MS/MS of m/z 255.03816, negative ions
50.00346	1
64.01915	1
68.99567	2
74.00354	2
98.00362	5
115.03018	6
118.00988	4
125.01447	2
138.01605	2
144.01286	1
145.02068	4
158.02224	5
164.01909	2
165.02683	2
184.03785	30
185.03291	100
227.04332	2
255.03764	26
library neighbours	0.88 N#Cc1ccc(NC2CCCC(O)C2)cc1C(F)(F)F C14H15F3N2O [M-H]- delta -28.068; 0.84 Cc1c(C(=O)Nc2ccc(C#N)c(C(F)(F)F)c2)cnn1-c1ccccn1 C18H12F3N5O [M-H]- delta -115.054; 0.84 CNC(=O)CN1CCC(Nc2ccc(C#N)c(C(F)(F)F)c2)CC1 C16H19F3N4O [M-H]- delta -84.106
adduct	[M-H]-
formula	C11H7F3N2O2
smiles	CC(=O)C(=O)Nc1ccc(C#N)c(C(F)(F)F)c1
name	N-[4-CYANO-3-(TRIFLUOROMETHYL)PHENYL]-2-OXOPROPANAMIDE
instrument	Orbitrap ID-X, MSn scans merged into one pseudo-MS2
collision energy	merged NCE 20/30/40/60
